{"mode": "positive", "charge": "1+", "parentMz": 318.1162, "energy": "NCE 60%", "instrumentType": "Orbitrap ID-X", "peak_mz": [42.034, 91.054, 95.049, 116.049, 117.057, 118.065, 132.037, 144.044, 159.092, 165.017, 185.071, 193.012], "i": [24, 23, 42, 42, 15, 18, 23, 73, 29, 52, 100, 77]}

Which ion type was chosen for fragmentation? [M+H]+
Calculate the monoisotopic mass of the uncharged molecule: 317.1088
Formula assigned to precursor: C15H14F2N5O+
Which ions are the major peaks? 185.071 C11H9N2O+; 159.092 C10H11N2+; 132.037 C4H4F2N3+
Note: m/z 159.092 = C10H11N2+
Neutral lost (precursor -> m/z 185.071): C4H5F2N3
Give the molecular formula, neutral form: C15H13F2N5O
How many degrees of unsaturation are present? 11
Groups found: amide; benzene ring; pyrazole
Proposed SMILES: Cc1nn(-c2ccccc2)cc1C(=O)Nc1cnn(C(F)F)c1
